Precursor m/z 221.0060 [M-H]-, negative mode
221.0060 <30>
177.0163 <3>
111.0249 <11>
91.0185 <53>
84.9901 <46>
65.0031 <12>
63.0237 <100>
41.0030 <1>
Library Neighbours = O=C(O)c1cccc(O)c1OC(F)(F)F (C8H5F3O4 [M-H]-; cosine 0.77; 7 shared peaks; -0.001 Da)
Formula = C8H5F3O4
Name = 3-hydroxy-5-(trifluoromethoxy)benzoic acid
Smiles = O=C(O)c1cc(O)cc(OC(F)(F)F)c1
Instrument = Orbitrap ID-X, MSn scans merged into one pseudo-MS2
Collision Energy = NCE 20/30/40/60 merged
